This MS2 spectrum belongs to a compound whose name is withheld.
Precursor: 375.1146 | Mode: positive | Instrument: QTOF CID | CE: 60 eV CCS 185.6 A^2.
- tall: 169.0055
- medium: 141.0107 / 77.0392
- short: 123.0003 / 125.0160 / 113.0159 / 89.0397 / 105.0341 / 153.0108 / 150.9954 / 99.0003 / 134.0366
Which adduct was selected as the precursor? [M+H]+
Neutral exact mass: 374.1067
Formula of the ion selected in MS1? C16H24ClN2O4S+
Fragment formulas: 169.0055 C8H6ClO2+, 141.0107 C7H6ClO+, 77.0392 C6H5+
Which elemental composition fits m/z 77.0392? C6H5+
Single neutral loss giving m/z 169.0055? C8H18N2O2S
Informative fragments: 125.0160 = chlorobenzyl; 105.0341 = benzoyl; 77.0392 = phenyl
Deduce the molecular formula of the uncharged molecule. C16H23ClN2O4S
Unsaturation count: 6
functional_groups: carboxylic acid, tertiary amine, sulfonamide, benzene ring, piperidine, aryl chloride
SMILES: C1CC(NS(=O)(=O)CCC)CCN1Cc1cc(C(=O)O)ccc1Cl
What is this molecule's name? 4-chloro-3-{[4-(propane-1-sulfonamido)piperidin-1-yl]methyl}benzoic acid
